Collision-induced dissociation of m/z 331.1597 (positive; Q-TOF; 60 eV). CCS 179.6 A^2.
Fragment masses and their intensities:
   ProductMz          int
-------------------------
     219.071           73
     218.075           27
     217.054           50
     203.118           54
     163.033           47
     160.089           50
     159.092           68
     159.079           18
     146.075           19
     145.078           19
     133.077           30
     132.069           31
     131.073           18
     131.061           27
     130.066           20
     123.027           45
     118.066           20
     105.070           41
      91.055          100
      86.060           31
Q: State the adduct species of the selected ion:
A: [M+H]+
Q: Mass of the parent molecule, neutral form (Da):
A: 330.1514
Q: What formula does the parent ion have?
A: C17H23N4OS+
Q: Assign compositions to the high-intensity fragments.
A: 219.071 C10H11N4S+, 217.054 C10H9N4S+, 91.055 C7H7+, 86.060 C4H8NO+
Q: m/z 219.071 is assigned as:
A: C10H11N4S+
Q: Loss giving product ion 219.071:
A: C7H12O
Q: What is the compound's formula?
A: C17H22N4OS
Q: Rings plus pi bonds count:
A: 9
Q: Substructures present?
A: aniline nitrogen; thioether; benzene ring; morpholine
Q: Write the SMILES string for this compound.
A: C=C(C)CSc1nnc(N2CCOCC2)n1-c1cccc(C)c1
